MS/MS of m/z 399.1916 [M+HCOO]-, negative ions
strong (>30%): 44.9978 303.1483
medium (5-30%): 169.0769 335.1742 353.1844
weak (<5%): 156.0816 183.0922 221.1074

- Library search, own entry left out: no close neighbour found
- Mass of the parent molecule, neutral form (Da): 354.1943
- Which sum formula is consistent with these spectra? C21H26N2O3
- MS2 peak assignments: 335.1742 C21H23N2O2-; 303.1483 C20H19N2O-; 44.9978 CHO2-
- Loss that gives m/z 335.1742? CH4O3
- Compound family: Alkaloids and derivatives / Yohimbine alkaloids
- Structure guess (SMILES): COC(=O)C1C(O)CCC2CN3CCc4c([nH]c5ccccc45)C3CC21
- Best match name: .beta.-Yohimbine
- Name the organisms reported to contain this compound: Catharanthus roseus, Rauvolfia serpentina, Uncaria callophylla, Catharanthus lanceus and others
- Which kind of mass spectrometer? Orbitrap ID-X, MSn scans merged into one pseudo-MS2
- Energy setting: NCE 15/20/40/60 merged
